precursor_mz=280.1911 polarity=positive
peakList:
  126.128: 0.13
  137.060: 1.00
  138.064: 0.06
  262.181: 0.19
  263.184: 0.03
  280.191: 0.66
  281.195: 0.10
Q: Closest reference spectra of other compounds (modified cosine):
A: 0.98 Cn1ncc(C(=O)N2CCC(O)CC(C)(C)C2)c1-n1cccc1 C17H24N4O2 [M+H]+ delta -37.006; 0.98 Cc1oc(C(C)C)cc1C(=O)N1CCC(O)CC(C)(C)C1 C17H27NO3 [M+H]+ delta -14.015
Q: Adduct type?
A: [M+H]+
Q: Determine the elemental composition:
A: C16H25NO3
Q: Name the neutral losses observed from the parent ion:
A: H2O (water) to 262.181
Q: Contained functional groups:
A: amide, alcohol, furan
Q: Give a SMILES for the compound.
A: o1ccc(C(=O)N2CCC(O)CC(C)(C)C2)c1CCC
Q: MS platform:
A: Bruker timsTOF Pro 2
Q: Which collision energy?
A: 20 eV
Q: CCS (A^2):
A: 164.1
